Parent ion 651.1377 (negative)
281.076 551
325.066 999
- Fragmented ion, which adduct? [2M-H]-
- What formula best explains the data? C14H15FN2O4S
- Structure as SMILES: CC(NC(=O)CN1CSCC1=O)(C(=O)O)c1ccc(F)cc1
- Any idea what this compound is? 2-(4-fluorophenyl)-2-[2-(4-oxo-1,3-thiazolidin-3-yl)acetamido]propanoic acid
- MS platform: Bruker timsTOF Pro 2
- CE: 20 eV
- Collision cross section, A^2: 240.1
